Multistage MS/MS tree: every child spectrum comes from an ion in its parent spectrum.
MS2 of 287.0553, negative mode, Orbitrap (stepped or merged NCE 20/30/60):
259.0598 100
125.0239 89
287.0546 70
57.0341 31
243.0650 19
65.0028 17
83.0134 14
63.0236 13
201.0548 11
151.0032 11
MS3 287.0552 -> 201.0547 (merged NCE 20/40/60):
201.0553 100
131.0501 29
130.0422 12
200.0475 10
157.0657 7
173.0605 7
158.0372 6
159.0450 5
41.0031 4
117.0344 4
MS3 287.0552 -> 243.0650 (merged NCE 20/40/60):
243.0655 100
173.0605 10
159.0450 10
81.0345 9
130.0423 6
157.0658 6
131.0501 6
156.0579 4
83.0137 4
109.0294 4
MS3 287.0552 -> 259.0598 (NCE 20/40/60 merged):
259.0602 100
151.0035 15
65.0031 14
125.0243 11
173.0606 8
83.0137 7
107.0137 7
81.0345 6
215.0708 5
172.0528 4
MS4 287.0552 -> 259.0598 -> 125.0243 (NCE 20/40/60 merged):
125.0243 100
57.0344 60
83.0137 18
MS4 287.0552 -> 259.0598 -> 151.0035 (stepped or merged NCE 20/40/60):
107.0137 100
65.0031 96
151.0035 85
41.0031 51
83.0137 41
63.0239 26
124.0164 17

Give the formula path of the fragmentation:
C15H11O6- -(C3H2O3)-> C12H9O3-
C15H11O6- -(CO2)-> C14H11O4-
C15H11O6- -(CO)-> C14H11O5- -(C8H6O2)-> C6H5O3-
C15H11O6- -(CO)-> C14H11O5- -(C7H8O)-> C7H3O4-
Ion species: [M-H]-
Molecular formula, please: C15H12O6
Biosynthetic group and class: Shikimates and Phenylpropanoids / Flavonoids
Please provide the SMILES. O=C1c2c(O)cc(O)cc2OC(c2ccc(O)cc2)C1O
What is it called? aromadendrin
Reported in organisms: Maclura cochinchinensis, Annona muricata and others
